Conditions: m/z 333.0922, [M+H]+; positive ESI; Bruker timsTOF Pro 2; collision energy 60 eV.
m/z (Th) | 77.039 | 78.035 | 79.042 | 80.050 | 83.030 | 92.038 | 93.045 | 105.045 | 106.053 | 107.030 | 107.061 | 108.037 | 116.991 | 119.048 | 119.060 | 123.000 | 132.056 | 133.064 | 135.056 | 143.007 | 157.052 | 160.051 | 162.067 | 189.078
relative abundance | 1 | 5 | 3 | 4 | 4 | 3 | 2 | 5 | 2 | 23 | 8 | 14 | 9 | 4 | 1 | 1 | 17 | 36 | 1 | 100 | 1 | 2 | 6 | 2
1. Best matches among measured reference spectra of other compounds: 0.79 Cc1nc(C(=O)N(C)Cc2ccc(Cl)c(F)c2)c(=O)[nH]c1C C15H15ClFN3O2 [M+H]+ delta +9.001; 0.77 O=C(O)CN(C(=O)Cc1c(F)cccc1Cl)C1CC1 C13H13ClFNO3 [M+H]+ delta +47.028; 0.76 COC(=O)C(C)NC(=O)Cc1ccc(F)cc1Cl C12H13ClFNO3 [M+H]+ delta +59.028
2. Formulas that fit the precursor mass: C14H21O5PS (+0.6 ppm), C16H14ClFN4O (+2.7 ppm), C10H21O10P (-7.0 ppm), C15H22Cl2N2S (-9.5 ppm), C17H17FN2S2 (+9.7 ppm); 87 CHNOPSFCl formulas within 10 ppm
3. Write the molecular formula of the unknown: C16H14ClFN4O
4. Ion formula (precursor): C16H15ClFN4O+
5. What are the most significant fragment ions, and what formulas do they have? 143.007 C7H5ClF+; 108.037 C7H5F+; 107.030 C7H4F+
6. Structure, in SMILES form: c1(Cl)ccc(CN(C)C(=O)c2cnc3c(cnn3C)c2)cc1F
